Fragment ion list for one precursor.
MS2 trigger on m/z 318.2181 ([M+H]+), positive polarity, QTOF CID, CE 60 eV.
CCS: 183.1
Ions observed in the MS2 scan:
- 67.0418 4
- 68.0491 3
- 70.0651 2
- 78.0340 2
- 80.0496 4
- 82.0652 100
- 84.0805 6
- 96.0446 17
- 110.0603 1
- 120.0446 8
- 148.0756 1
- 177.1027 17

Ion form [M+H]+; neutral M computed as 318.2181 - 1.0073 = 317.2108.
Mass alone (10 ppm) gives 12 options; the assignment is C18H27N3O2, error +1.6 ppm, RDBE 7.
Explaining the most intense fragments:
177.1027 C10H13N2O+, loss of C8H15NO
120.0446 C7H6NO+, loss of C11H22N2O
96.0446 C5H6NO+, loss of C13H22N2O
84.0805 C5H10N+, loss of C13H18N2O2
82.0652 C5H8N+, loss of C13H20N2O2
80.0496 C5H6N+, loss of C13H22N2O2
67.0418 C4H5N+, loss of C14H23N2O2
Result: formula C18H27N3O2, SMILES O=C(CN1CCC(Oc2cccnc2)C1)NCC1CCCCC1
